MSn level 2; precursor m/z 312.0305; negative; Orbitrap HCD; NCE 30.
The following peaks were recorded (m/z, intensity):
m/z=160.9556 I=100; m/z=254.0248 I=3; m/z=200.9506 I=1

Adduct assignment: [M-H]-. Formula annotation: C13H13Cl2N3O2. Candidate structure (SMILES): Cc1cc(NC(=O)COc2ccc(Cl)cc2Cl)n(C)n1.
